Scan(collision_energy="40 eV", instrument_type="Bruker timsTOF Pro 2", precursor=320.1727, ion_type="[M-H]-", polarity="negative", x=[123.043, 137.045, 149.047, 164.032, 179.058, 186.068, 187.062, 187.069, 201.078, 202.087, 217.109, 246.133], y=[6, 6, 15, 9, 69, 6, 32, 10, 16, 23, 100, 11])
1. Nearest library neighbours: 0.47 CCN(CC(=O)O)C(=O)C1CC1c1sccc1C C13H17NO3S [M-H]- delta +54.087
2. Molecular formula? C15H23N5O3
3. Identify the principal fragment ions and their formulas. 246.133 C12H16N5O-, 123.043 C7H7O2-
4. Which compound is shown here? 1-acetyl-N-[4-(dimethylamino)-6-methoxypyrimidin-5-yl]piperidine-3-carboxamide
5. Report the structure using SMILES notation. COc1ncnc(N(C)C)c1NC(=O)C1CCCN(C(C)=O)C1
